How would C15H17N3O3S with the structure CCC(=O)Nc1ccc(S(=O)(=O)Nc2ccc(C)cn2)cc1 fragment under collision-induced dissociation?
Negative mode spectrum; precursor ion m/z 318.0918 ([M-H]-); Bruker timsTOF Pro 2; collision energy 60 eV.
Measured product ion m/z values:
92.051 999 C6H6N-
105.047 117 C6H5N2-
107.062 768 C6H7N2-
118.030 388 C7H4NO-
134.025 45
147.069 127 C9H9NO-
148.076 198 C9H10NO-
Ion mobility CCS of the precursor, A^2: 178.8
